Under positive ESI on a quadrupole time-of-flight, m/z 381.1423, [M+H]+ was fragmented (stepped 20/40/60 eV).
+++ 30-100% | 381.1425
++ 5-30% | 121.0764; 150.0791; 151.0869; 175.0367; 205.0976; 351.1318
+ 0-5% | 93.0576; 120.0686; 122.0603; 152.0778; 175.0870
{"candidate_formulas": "C19H19F3N2O3 (+0.6 ppm), C9H26ClFN8OS2 (+1.8 ppm), C14H22F6N2OS (-1.8 ppm), C16H26ClFN2O3S (+3.6 ppm), C13H24N4O7S (-4.1 ppm); 125 CHNOPSFCl formulas within 10 ppm", "formula": "C19H19F3N2O3", "fragments": "205.0976 C11H13N2O2+; 151.0869 C8H11N2O+; 121.0764 C7H9N2+", "smiles": "CC(Cc1ccc(OC(F)(F)F)cc1)C(=O)Nc1cnc2c(c1)COCC2"}
